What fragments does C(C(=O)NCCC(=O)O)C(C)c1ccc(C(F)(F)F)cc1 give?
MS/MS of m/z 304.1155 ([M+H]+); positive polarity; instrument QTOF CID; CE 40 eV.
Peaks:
<pre>
72.045 8.5
90.056 11.6
133.046 28.7
153.052 48.2
159.042 57.4
173.058 100.0
</pre>
CCS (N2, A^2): 162.3
